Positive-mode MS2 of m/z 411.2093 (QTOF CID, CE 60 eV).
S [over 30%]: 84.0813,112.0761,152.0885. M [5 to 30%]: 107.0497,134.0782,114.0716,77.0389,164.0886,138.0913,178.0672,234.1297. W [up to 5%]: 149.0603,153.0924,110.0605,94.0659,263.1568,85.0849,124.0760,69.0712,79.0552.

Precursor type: [M+H]+. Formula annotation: C21H28F2N2O4. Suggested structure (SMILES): O=C(CCOc1ccccc1)N1CCCC(C(=O)N2CCC(O)(C(F)F)CC2)C1.
